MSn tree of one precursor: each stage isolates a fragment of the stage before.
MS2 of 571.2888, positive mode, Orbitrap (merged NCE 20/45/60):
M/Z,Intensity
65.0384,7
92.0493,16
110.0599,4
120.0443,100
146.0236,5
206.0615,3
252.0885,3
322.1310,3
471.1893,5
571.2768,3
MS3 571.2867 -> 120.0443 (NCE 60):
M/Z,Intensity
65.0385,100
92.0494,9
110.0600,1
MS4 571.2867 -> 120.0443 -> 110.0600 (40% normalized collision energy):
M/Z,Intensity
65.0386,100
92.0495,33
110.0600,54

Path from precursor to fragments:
C29H35N10O3+ -(C22H29N9O2)-> C7H6NO+
Question: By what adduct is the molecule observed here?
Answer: [M+H]+
Question: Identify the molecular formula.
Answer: C29H34N10O3
Question: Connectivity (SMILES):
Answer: CCn1nnc2c(N3CCOCC3)nc(-c3ccc(NC(=O)Nc4ccc(C(=O)N5CCN(C)CC5)cc4)cc3)nc21
